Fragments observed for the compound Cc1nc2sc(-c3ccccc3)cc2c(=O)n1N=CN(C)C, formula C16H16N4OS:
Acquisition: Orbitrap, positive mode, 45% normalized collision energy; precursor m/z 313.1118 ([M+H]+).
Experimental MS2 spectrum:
strong (>30%): 200.016 268.054 [C14H10N3OS+]
medium (5-30%): 242.051 [C13H10N2OS+] 172.087 215.093 172.022 243.059 [C13H11N2OS+] 313.111 [C16H17N4OS+]
